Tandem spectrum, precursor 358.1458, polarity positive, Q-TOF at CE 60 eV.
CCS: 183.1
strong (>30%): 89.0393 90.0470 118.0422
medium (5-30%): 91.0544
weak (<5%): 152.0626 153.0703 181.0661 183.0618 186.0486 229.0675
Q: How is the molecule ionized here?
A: [M+H]+
Q: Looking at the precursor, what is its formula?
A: C20H21FNO4+
Q: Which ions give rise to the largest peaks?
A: 91.0544 C7H7+
Q: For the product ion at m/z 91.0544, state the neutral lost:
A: C13H14FNO4
Q: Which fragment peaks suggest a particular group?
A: 91.0544 = benzyl/tropylium
Q: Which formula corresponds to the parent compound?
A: C20H20FNO4
Q: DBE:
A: 11
Q: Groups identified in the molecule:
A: carboxylic acid; amide; benzene ring; piperidine; aryl fluoride
Q: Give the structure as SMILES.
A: c1(F)cccc(OCc2cccc(C(=O)N3CCC(C(=O)O)CC3)c2)c1
